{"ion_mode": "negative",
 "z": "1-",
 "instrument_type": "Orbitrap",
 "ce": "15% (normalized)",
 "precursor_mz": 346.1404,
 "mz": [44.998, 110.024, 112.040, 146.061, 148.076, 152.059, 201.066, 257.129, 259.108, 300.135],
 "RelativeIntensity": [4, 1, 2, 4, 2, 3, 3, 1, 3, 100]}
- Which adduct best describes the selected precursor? [M+HCOO]-
- Possible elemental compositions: C8H23N5O5S (+0.7 ppm), C16H19N3O3 (-1.5 ppm), C9H19N9OS (-3.8 ppm); 15 CHNOPSFCl formulas within 5 ppm
- Which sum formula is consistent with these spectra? C16H19N3O3
- Assign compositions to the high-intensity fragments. 300.135 C16H18N3O3-; 259.108 C14H15N2O3-; 152.059 C7H8N2O2-; 146.061 C9H8NO-
- What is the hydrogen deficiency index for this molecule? 9
- SMILES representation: c1(C)noc(CC)c1NC(=O)N1CCc2ccc(O)cc2C1
